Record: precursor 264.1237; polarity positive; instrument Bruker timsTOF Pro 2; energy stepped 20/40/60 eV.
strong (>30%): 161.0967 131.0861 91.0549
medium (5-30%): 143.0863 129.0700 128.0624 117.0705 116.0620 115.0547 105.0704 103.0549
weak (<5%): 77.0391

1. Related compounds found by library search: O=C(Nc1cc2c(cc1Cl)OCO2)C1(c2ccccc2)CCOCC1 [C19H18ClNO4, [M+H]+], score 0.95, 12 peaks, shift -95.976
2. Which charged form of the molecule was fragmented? [M+H]+
3. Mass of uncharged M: 263.1158
4. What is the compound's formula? C14H17NO4
5. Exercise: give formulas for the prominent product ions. 161.0967 C11H13O+, 143.0863 C11H11+, 131.0861 C10H11+, 128.0624 C10H8+, 117.0705 C9H9+, 105.0704 C8H9+, 103.0549 C8H7+, 91.0549 C7H7+
6. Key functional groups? carboxylic acid; amide; benzene ring
7. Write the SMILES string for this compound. O=C(O)CNC(=O)C1(c2ccccc2)CCOCC1
